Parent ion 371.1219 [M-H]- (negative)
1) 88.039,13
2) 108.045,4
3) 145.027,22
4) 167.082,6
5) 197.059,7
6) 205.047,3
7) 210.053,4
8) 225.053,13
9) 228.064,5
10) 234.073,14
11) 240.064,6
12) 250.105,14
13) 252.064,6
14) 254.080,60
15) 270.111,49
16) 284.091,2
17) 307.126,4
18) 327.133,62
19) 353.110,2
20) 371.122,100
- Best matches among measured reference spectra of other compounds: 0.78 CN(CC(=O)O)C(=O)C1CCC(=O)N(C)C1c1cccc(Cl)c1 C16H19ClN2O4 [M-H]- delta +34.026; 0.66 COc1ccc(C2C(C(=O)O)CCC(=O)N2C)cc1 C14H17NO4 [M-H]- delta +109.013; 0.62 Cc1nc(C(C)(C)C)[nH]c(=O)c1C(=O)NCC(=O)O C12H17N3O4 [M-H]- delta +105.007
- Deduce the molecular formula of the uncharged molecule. C17H19F3N2O4
- Which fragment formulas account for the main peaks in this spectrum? 327.133 C16H18F3N2O2-, 270.111 C14H15F3NO-, 254.080 C13H11F3NO-, 250.105 C14H14F2NO-, 234.073 C13H10F2NO-, 225.053 C12H8F3O-, 145.027 C7H4F3-, 88.039 C3H6NO2-
- What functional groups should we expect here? carboxylic acid; amide; lactam; benzene ring; trifluoromethyl
- Resolved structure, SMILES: CN(CC(=O)O)C(=O)C1CCC(=O)N(C)C1c1ccc(C(F)(F)F)cc1
- MS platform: Bruker timsTOF Pro 2
- CE: stepped 20/40/60 eV
- Collision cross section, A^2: 183.1
